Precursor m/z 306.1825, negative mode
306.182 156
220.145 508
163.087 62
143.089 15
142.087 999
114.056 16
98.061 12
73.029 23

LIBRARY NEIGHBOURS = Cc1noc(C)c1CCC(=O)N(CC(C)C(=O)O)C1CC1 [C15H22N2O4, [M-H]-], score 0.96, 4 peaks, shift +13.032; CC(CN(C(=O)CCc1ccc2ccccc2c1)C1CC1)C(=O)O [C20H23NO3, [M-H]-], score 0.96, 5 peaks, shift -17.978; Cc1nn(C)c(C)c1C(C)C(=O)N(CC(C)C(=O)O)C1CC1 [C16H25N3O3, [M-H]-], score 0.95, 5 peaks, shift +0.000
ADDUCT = [M-H]-
CANDIDATE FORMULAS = C16H25N3O3 (+0.6 ppm), C14H27F2N3S (+1.3 ppm), C13H26FN3O4 (-3.1 ppm), C9H22FN9O2 (+5.6 ppm), C16H25F4N (-8.3 ppm); 14 CHNOPSFCl formulas within 10 ppm
FORMULA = C16H25N3O3
PRECURSOR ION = C16H24N3O3-
SMILES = Cc1nn(C)c(C)c1CCC(=O)N(CC(C)C(=O)O)C1CC1
INSTRUMENT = Bruker timsTOF Pro 2
COLLISION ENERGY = 20/40/60 eV combined
CCS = 184.4
